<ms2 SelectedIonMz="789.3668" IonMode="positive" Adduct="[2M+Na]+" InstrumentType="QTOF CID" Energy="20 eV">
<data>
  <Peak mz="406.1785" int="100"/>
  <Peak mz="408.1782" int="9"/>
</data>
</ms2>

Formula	C18H29N3O4S
